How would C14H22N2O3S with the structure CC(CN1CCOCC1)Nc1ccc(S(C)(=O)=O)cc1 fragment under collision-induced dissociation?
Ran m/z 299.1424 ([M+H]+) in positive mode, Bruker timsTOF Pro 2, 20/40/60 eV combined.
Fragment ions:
strong (>30%): 128.1075 [C7H14NO+]
medium (5-30%): 299.1428 [C14H23N2O3S+] 212.0746 [C10H14NO2S+] 133.0892 [C9H11N+] 132.0813 [C9H10N+] 118.0657 [C8H8N+]
weak (<5%): 88.0763 [C4H10NO+] 84.0816 [C5H10N+]
Ion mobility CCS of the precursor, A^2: 169.7
